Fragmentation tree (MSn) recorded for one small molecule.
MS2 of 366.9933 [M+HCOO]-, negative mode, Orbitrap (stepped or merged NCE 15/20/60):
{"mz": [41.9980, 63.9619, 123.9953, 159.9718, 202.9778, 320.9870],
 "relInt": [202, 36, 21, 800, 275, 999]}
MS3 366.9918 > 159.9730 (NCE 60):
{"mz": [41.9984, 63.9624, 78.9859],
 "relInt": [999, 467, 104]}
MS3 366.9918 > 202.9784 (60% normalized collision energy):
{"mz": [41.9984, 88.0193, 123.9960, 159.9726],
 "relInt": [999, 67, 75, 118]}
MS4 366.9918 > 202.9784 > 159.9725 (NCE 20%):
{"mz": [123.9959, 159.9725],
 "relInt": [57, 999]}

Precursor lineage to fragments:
C12H13Cl2N2O5S- -(C6H9NO5S)-> C6H4Cl2N-
C12H13Cl2N2O5S- -(C5H8O4S)-> C7H5Cl2N2O- -(CHNO)-> C6H4Cl2N-
Q: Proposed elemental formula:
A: C11H12Cl2N2O3S
Q: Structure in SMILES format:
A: c1c(NC(=O)NC2CCS(=O)(=O)C2)ccc(Cl)c1Cl
